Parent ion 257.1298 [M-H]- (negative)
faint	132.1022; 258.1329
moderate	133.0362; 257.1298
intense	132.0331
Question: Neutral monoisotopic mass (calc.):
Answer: 258.1368
Question: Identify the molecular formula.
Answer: C15H18N2O2
Question: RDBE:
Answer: 8
Question: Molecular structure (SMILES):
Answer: Oc1ccc(-c2noc(CCC3CCCC3)n2)cc1
Question: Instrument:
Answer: Bruker timsTOF Pro 2
Question: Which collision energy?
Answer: 20/40/60 eV combined
Question: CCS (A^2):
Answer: 174.3
